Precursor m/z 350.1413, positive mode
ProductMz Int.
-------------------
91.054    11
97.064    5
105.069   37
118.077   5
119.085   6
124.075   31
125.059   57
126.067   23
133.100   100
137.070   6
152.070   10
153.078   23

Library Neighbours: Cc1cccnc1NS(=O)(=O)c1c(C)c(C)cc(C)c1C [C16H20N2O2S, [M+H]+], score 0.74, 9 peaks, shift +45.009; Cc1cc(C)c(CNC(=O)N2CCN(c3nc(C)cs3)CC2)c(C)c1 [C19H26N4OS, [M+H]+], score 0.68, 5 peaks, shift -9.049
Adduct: [M+H]+
Formula: C18H23NO4S
Smiles: COc1cc(NS(=O)(=O)c2c(C)c(C)cc(C)c2C)cc(OC)c1
Instrument: Orbitrap ID-X
Collision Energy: 60% (normalized)
